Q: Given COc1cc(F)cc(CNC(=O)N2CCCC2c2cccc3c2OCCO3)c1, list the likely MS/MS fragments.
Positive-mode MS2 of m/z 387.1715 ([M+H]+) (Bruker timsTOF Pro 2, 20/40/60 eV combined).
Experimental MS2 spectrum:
#mass	rel. int.
189.092	999
387.173	934
206.119	447
70.066	224
174.068	179
251.120	163
117.071	123
139.056	122
149.060	98
163.039	89
145.066	71
115.055	66
232.097	53
133.066	49
118.042	46
91.055	34
